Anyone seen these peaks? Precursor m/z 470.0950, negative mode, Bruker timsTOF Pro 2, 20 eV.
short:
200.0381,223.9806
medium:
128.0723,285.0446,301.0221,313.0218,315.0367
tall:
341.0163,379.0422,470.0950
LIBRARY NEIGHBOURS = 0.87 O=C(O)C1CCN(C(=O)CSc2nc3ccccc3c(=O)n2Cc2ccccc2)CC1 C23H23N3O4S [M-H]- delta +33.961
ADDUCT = [M-H]-
CANDIDATE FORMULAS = C23H22ClN3O4S (+0.7 ppm), C26H19Cl2N5 (+1.1 ppm), C15H21Cl2F2N7O4 (+4.8 ppm), C21H21ClF3N3O2S (+5.9 ppm), C26H18FN3O3S (-6.4 ppm); 361 CHNOPSFCl formulas within 10 ppm
FORMULA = C23H22ClN3O4S
FRAGMENTS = 341.0163 C17H10ClN2O2S-; 315.0367 C16H12ClN2OS-; 313.0218 C16H10ClN2OS-; 301.0221 C15H10ClN2OS-; 128.0723 C6H10NO2-
RDBE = 14
SMILES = O=C(O)C1CCN(C(=O)CSc2nc3cc(Cl)ccc3c(=O)n2Cc2ccccc2)CC1
